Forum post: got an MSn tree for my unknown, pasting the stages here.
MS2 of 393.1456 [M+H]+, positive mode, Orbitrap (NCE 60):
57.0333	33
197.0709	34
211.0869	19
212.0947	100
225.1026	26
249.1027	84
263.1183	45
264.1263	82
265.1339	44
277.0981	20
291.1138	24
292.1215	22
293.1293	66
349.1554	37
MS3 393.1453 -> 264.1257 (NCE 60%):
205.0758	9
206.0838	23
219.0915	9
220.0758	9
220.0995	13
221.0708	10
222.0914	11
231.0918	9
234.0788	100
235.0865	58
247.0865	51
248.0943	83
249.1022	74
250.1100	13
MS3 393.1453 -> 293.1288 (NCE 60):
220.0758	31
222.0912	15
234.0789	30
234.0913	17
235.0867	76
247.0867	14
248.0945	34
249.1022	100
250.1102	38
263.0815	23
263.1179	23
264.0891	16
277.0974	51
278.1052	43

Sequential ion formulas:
C22H21N2O5+ -(C5H5O4)-> C17H16N2O+
C22H21N2O5+ -(C4H4O3)-> C18H17N2O2+
Question: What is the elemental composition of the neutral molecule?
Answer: C22H20N2O5
Question: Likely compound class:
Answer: Alkaloids and derivatives / Camptothecins
Question: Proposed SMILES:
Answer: CCc1c2c(nc3ccc(O)cc13)-c1cc3c(c(=O)n1C2)COC(=O)C3(O)CC
Question: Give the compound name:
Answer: 7-Ethyl-10-hydroxycamptothecin
